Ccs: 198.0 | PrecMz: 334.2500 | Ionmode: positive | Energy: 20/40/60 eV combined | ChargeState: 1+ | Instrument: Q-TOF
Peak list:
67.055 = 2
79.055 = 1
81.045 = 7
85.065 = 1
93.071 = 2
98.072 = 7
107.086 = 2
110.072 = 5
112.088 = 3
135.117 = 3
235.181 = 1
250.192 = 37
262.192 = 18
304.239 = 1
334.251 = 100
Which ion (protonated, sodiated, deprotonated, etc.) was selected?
[M+H]+
Computed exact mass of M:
333.2416
Which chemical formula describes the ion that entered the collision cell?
C19H32N3O2+
Q: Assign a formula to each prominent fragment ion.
262.192 C15H24N3O+, 250.192 C14H24N3O+, 110.072 C5H8N3+, 98.072 C4H8N3+, 81.045 C4H5N2+
Give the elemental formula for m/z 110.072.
C5H8N3+
Neutral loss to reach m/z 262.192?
C4H8O
Formula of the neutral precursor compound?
C19H31N3O2
From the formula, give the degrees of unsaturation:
6
Functional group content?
amide, pyrazole
Candidate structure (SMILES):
Cc1nn(C2CCOCC2)cc1NC(=O)CCCC1CCCCC1
Proper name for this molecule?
4-cyclohexyl-N-[3-methyl-1-(oxan-4-yl)-1H-pyrazol-4-yl]butanamide
